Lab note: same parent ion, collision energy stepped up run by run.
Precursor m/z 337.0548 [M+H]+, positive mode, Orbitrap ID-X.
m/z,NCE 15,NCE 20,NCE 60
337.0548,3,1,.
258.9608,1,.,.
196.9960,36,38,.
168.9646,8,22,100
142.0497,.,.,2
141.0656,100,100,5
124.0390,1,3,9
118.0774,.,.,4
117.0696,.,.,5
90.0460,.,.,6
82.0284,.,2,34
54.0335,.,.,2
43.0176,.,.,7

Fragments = 196.9960 C9H10Br+, 141.0656 C6H9N2O2+, 82.0284 C4H4NO+
Formula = C15H17BrN2O2
Smiles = Cc1noc(C)c1C(=O)NC(C)(C)c1ccccc1Br
